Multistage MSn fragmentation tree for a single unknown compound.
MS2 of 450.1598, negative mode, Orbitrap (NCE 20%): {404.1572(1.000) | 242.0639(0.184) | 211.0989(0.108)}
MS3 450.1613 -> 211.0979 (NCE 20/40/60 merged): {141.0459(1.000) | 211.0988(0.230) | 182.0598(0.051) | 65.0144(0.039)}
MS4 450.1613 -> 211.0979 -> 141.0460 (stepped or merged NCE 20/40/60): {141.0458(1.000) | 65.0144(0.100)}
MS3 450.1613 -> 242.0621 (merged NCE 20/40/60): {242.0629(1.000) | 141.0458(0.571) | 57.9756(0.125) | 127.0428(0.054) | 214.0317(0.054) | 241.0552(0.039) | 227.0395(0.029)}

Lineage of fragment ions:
C23H24N5O3S- -(C11H13NO3S)-> C12H11N4-
Q: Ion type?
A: [M+HCOO]-
Q: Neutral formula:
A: C22H23N5OS
Q: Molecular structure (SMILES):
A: CCn1c(SCC(=O)NCCc2ccccc2)nnc1-c1c[nH]c2ccccc12
